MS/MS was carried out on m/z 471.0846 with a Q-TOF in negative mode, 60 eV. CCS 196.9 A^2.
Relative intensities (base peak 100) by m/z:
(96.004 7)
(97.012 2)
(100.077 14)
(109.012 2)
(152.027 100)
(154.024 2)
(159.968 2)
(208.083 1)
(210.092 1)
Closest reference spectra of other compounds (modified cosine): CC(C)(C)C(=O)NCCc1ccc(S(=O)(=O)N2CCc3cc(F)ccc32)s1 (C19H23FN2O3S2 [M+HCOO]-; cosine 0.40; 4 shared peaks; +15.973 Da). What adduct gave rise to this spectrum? [M+HCOO]-. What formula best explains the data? C19H23ClN2O3S2. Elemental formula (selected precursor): C20H24ClN2O5S2-. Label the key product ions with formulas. 152.027 C8H7ClN-, 100.077 C5H10NO-, 96.004 C5H4S-. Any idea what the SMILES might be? CC(C)(C)C(=O)NCCc1ccc(S(=O)(=O)N2CCc3c(Cl)cccc32)s1.
